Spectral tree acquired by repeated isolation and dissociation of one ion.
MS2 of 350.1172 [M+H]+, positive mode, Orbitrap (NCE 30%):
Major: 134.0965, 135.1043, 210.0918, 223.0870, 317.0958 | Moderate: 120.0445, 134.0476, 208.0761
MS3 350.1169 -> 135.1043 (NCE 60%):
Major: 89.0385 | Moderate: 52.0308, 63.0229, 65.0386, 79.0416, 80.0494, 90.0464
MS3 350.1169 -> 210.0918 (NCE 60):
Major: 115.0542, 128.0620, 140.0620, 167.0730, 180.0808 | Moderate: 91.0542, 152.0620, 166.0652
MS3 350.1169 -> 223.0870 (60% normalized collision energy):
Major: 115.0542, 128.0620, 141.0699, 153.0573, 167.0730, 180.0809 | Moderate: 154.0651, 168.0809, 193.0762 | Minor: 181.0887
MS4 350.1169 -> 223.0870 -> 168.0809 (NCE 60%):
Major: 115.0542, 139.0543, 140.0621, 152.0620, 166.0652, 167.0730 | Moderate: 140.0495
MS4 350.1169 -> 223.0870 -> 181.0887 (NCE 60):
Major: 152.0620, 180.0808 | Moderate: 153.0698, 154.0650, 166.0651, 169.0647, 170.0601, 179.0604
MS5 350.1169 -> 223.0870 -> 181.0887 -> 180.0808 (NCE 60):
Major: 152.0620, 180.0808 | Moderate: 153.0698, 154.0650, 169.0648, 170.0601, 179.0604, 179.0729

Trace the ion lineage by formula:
C16H20N3O4S+ -(C7H7N2O4S)-> C9H13N+
Formula	C16H19N3O4S
Smiles	CN(C)Cc1ccc(S(=O)(=O)n2ccc(C=CC(=O)NO)c2)cc1
Name	Resminostat
